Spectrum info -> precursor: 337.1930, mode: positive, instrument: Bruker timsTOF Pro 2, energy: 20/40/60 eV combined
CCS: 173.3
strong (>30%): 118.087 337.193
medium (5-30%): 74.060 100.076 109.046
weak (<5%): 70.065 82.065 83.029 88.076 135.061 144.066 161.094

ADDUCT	[M+H]+
NEUTRAL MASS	336.1849
PRECURSOR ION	C18H26FN2O3+
FRAGMENTS	118.087 C5H12NO2+; 109.046 C7H6F+; 100.076 C5H10NO+; 88.076 C4H10NO+; 74.060 C3H8NO+
DIAGNOSTIC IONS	109.046 = fluorobenzyl; 100.076 = methylene-morpholinium
FORMULA	C18H25FN2O3
GROUPS	alcohol, urea, benzene ring, morpholine, aryl fluoride
SMILES	O=C(NCC1(c2ccc(F)cc2)CCCC1)N1CCOC(CO)C1
